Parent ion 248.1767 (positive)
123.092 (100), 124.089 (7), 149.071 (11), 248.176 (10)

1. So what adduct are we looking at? [M+H]+
2. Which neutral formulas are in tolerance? C12H26NO2P (-2.8 ppm), C13H26ClNO (-3.5 ppm), C14H21N3O (+3.9 ppm); 5 CHNOPSFCl formulas within 10 ppm
3. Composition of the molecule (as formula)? C14H21N3O
4. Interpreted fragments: 149.071 C8H9N2O+; 123.092 C7H11N2+
5. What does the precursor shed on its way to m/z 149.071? C6H13N
6. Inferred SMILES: CCC1(CNC(=O)Nc2c(C)cncc2C)CC1
7. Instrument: Bruker timsTOF Pro 2
8. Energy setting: 20 eV
9. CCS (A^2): 166.7
